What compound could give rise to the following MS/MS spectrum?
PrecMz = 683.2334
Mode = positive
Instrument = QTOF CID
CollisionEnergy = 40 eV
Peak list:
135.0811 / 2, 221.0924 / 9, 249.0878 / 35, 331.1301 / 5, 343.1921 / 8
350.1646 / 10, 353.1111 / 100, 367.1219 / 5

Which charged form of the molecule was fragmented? [2M+Na]+
Chemical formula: C17H18N2O5
Please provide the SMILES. Cc1ccc(C2CCCN2C(=O)COc2ccc([N+](=O)[O-])cc2)o1
Which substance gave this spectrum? 1-[2-(5-methylfuran-2-yl)pyrrolidin-1-yl]-2-(4-nitrophenoxy)ethan-1-one
